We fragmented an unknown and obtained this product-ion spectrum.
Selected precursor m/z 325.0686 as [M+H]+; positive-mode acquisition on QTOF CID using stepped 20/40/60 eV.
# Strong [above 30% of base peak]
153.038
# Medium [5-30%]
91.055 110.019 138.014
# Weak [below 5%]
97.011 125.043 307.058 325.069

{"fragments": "153.038 C8H9OS+; 138.014 C7H6OS+; 110.019 C6H6S+", "formula": "C14H16N2O3S2", "groups": "carboxylic acid; amide; thiophene; thiazole", "smiles": "CCc1sc(C(=O)NCc2nc(C(=O)O)c(C)s2)cc1C", "name": "2-{[(5-ethyl-4-methylthiophen-2-yl)formamido]methyl}-5-methyl-1,3-thiazole-4-carboxylic acid"}
